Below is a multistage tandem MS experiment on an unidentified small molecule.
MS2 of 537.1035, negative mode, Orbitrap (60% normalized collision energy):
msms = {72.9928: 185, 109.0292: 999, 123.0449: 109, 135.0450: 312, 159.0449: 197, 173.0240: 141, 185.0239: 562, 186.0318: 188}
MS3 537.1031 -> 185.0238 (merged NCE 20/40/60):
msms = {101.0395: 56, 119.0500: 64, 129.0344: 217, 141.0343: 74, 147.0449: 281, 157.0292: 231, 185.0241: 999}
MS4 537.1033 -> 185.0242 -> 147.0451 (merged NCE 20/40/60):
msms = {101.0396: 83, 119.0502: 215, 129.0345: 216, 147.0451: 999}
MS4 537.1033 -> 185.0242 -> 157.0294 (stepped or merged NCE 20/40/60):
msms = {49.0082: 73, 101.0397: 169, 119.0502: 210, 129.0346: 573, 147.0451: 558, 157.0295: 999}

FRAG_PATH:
C27H21O12- -(C16H16O9)-> C11H5O3- -(CO)-> C10H5O2-
Precursor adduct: [M-H]-. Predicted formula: C27H22O12. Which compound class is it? Phenylpropanoids and polyketides > 2-arylbenzofuran flavonoids. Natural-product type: Shikimates and Phenylpropanoids > Lignans > Neolignans. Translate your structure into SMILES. O=C(C=Cc1ccc(O)c2c1C(C(=O)O)C(c1ccc(O)c(O)c1)O2)OC(Cc1ccc(O)c(O)c1)C(=O)O. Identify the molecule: Lithospermic acid.
